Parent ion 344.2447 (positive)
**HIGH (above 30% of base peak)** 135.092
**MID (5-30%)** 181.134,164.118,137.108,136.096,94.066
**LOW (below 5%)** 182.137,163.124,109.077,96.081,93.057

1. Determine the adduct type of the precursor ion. [M+H]+
2. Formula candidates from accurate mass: C11H31ClFN9 (-0.2 ppm), C19H29N5O (+0.6 ppm), C16H30FN5O2 (-2.7 ppm), C11H30FN7O4 (+9.0 ppm); 12 CHNOPSFCl formulas within 10 ppm
3. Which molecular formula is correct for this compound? C19H29N5O
4. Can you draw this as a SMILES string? CCn1cc(C2OCCCC2CNC(C)c2cnc(C)nc2C)cn1
5. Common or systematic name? [1-(2,4-dimethylpyrimidin-5-yl)ethyl]({[(2R,3S)-2-(1-ethyl-1H-pyrazol-4-yl)oxan-3-yl]methyl})amine
6. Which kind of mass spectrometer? Bruker timsTOF Pro 2
7. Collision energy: 40 eV
8. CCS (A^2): 183.3
